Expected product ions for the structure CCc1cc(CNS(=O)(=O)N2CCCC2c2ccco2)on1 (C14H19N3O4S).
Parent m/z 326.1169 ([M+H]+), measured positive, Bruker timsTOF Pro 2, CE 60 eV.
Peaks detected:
strong (>30%): 77.0392 91.0549 103.0548
medium (5-30%): 79.0549 81.0342 93.0707 96.0452 121.0650
weak (<5%): 81.0710 95.0498 98.0606 103.9805 110.0606 125.0713 189.0335
CCS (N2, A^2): 165.3
